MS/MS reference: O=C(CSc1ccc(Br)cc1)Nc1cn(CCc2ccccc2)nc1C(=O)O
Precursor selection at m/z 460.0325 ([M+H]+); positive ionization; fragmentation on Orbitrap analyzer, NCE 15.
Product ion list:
SMALL PEAKS (up to 5%): 105.0695 [C8H9+], 119.0852, 460.0335 [C20H19BrN3O3S+]
MID-SIZE PEAKS (5 to 30%): 214.0978 [C12H12N3O+], 442.0229 [C20H17BrN3O2S+]
BIG PEAKS (over 30%): 232.1082 [C12H14N3O2+]
